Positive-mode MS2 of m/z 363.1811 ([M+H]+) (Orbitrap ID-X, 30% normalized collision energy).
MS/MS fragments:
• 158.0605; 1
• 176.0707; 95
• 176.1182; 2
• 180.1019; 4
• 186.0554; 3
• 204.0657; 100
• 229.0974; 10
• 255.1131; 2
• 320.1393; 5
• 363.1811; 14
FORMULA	C21H22N4O2
SMILES	COc1nc(C(=O)N2CCN(c3cnccc3C)CC2)cc2ccccc12
